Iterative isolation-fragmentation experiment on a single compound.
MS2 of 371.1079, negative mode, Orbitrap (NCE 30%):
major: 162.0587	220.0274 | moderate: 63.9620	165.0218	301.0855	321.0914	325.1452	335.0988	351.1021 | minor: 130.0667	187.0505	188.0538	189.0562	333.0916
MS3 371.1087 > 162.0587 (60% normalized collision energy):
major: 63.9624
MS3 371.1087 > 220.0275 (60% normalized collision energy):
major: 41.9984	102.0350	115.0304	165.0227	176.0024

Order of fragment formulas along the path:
C16H18ClF2N4O2- -(C6H11F2NO)-> C10H7ClN3O-
The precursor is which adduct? [M-H]-
Molecular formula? C16H19ClF2N4O2
Write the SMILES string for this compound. Cn1c(CNC(=O)N2CCC(F)(F)C(CO)C2)nc2cccc(Cl)c21
